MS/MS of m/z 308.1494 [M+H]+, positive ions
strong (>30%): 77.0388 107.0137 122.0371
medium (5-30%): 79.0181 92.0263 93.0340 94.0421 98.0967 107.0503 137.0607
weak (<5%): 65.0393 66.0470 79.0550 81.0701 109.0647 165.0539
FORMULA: C16H21NO5
DIAGNOSTIC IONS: 77.0388 = phenyl
SMILES: COc1cc(OC)cc(C(=O)NC2(C(=O)O)CCCCC2)c1
INSTRUMENT: Bruker timsTOF Pro 2
COLLISION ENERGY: 60 eV
CCS: 172.9
